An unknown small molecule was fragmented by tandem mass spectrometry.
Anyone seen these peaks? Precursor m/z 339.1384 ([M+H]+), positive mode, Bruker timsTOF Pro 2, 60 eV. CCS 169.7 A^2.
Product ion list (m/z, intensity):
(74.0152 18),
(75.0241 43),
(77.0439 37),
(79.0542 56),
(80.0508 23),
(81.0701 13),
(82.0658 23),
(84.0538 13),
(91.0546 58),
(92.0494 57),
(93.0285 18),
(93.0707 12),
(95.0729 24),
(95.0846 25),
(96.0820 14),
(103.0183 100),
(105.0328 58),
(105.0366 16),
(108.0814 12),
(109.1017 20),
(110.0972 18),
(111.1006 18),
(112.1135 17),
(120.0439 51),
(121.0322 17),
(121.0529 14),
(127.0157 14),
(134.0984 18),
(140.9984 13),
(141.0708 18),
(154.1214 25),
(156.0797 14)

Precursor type [M+H]+; M(neutral) = 339.1384 - 1.0073 = 338.1311 Da.
Of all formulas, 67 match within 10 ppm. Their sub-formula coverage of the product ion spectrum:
C14H16F2N6O2 +2.5 ppm, 88%
C16H22N2O4S +3.2 ppm, 88%
C14H19FN6OS -4.1 ppm, 90%
C9H17ClF2N10 +5.0 ppm, 88%
C16H23ClN4S -6.1 ppm, 88%
Fragment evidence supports C16H22N2O4S and C14H19FN6OS equally; accepted formula C16H22N2O4S at +3.2 ppm with RDBE 7.
Explained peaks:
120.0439 C7H6NO+, loss of C9H17NO3S
105.0328 C7H5O+, loss of C9H18N2O3S; benzoyl
103.0183 C7H3O+, loss of C9H20N2O3S
92.0494 C6H6N+, loss of C10H17NO4S
91.0546 C7H7+, loss of C9H16N2O4S
79.0542 C6H7+, loss of C10H16N2O4S
75.0241 C6H3+, loss of C10H20N2O4S
Fragment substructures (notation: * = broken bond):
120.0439 *c1cccc(C(N)=O)c1
105.0328 *C(=O)c1cccc(*)c1
103.0183 *C(=O)c1cccc(*)c1
79.0542 *c1cccc(*)c1
Our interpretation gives 3-{[3-(oxan-4-yl)pyrrolidin-1-yl]sulfonyl}benzamide (C16H22N2O4S): NC(=O)c1cccc(S(=O)(=O)N2CCC(C3CCOCC3)C2)c1
